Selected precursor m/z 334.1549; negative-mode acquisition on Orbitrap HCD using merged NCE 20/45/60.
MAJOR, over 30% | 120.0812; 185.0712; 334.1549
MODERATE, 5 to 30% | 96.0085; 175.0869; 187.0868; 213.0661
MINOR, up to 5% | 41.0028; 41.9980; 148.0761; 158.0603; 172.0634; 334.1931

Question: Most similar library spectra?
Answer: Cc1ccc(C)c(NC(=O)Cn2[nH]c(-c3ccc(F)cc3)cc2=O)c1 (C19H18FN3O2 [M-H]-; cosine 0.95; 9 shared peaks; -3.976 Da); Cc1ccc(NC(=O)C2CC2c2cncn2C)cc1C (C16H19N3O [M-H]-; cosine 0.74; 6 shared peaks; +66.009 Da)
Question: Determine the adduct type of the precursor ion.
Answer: [M-H]-
Question: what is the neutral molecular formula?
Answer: C20H21N3O2
Question: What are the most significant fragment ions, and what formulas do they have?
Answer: 213.0661 C12H9N2O2-; 187.0868 C11H11N2O-; 185.0712 C11H9N2O-; 175.0869 C10H11N2O-; 120.0812 C8H10N-
Question: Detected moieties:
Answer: amide; benzene ring; pyrazole
Question: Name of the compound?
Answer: N-(3,4-DIMETHYLPHENYL)-2-[3-(4-METHYLPHENYL)-5-OXO-2,5-DIHYDRO-1H-PYRAZOL-1-YL]ACETAMIDE
Question: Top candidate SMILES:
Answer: Cc1ccc(-c2cc(=O)n(CC(=O)Nc3ccc(C)c(C)c3)[nH]2)cc1
